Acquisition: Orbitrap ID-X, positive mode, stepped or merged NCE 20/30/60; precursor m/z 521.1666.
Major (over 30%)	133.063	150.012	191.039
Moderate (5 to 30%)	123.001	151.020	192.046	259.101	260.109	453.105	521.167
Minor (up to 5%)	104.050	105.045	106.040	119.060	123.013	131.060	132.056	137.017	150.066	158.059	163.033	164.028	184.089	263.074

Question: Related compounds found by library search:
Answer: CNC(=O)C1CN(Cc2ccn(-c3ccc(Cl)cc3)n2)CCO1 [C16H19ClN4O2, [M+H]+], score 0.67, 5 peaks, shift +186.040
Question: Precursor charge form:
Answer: [M+H]+
Question: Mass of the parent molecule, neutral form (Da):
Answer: 520.1603
Question: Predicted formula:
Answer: C27H28N4O3S2
Question: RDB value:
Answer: 16
Question: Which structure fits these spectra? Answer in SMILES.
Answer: Cc1cc(OCc2nnc(SC3CCCC3)n2-c2cccnc2)ccc1-c1ccc(S(C)(=O)=O)cc1
